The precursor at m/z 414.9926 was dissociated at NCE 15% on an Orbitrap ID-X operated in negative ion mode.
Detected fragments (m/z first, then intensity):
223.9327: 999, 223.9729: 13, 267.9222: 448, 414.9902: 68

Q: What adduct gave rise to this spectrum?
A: [M-H]-
Q: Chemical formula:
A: C16H14Cl2N2O5S
Q: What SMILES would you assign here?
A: NS(=O)(=O)c1cc(C(=O)OCCNC(=O)c2ccccc2)c(Cl)cc1Cl
Q: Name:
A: 2-(benzoylamino)ethyl 5-(aminosulfonyl)-2,4-dichlorobenzoate
